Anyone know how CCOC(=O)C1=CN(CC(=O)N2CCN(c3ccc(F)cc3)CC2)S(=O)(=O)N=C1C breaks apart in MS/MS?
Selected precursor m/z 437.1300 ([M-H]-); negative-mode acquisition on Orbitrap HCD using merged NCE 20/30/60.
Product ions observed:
BEGIN PEAKS
193.060/1.00 C9H9N2O3-
437.127/0.67 C19H22FN4O5S-
120.032/0.25 C6H4N2O-
121.040/0.25 C6H5N2O-
93.045/0.23 C5H5N2-
167.081/0.19 C8H11N2O2-
165.066/0.15 C8H9N2O2-
179.098/0.13
95.975/0.12
373.166/0.11 C19H22FN4O3-
139.050/0.11 C6H7N2O2-
64.970/0.10 HO2S-
136.056/0.09
124.006/0.08
152.058/0.07
63.962/0.07 O2S-
137.035/0.06 C6H5N2O2-
110.040/0.06
65.998/0.06 C3NO-
164.021/0.06
END PEAKS
